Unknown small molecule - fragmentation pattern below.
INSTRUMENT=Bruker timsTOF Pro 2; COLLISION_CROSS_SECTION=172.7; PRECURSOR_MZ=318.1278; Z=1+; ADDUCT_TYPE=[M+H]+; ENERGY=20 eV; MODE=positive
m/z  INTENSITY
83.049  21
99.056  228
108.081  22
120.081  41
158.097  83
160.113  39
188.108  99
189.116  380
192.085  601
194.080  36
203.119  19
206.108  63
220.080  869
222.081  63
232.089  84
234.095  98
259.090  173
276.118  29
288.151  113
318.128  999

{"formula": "C16H19N3O2S", "name": "3-{[(5-methyl-1,2,4-oxadiazol-3-yl)methyl]sulfanyl}-1-(4-methylphenyl)piperidin-2-one", "smiles": "Cc1ccc(N2CCCC(SCc3noc(C)n3)C2=O)cc1"}
